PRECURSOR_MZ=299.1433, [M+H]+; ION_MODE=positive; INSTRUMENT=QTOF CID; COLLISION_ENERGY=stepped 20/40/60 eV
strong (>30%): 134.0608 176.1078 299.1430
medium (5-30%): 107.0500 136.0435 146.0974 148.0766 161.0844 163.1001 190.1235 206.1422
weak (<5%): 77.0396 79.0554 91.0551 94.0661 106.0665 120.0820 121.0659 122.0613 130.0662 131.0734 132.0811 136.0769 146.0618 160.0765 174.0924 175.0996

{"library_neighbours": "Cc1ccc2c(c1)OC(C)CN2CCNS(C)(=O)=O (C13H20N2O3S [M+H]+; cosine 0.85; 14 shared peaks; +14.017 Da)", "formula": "C14H22N2O3S", "rdbe": "5", "smiles": "CCS(=O)(=O)NCCN1CC(C)Oc2ccc(C)cc21"}
